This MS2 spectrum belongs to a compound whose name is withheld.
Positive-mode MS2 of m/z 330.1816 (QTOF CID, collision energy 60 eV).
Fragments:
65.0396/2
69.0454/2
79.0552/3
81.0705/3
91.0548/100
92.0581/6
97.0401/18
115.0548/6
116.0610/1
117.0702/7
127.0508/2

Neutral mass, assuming [M+H]+: 330.1816 - 1.0073 = 329.1743 Da.
formula_candidates=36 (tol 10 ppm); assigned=C18H23N3O3; error=+1.2 ppm; rdbe=9
Observed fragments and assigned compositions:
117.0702 C9H9+, loss of C9H15N3O3
115.0548 C9H7+, loss of C9H17N3O3
97.0401 C4H5N2O+, loss of C14H19NO2
91.0548 C7H7+, loss of C11H17N3O3; benzyl/tropylium
Cleaved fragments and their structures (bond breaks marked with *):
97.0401 *Cc1nc(C)no1
91.0548 *Cc1ccccc1
ID: c1ccc(CC2(CNC(=O)COCc3nc(C)no3)CCC2)cc1  FORMULA: C18H23N3O3
